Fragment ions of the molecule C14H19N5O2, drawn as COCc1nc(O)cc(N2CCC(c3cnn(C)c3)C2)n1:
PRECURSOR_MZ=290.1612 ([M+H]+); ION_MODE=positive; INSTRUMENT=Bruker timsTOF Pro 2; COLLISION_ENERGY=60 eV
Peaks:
68.013 (39)
77.039 (20)
80.049 (30) [C5H6N+]
81.045 (12) [C4H5N2+]
82.029 (36)
83.060 (20) [C4H7N2+]
92.050 (23) [C6H6N+]
93.058 (22) [C6H7N+]
94.065 (42) [C6H8N+]
95.060 (100) [C5H7N2+]
105.045 (22) [C6H5N2+]
106.065 (13) [C7H8N+]
107.060 (26) [C6H7N2+]
109.076 (16) [C6H9N2+]
118.053 (15) [C7H6N2+]
119.061 (34) [C7H7N2+]
121.076 (36) [C7H9N2+]
133.076 (28) [C8H9N2+]
135.093 (15) [C8H11N2+]
150.102 (14) [C8H12N3+]
Collision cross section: 173.4
